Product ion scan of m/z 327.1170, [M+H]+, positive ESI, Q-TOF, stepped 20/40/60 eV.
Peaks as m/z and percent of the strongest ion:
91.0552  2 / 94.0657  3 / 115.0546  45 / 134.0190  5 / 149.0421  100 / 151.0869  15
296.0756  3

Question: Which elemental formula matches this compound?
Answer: C18H18N2O2S
Question: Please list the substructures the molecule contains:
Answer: amide, thioether, benzene ring
Question: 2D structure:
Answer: CNC(=O)c1cccc(NC(=O)C2SCCc3ccccc32)c1
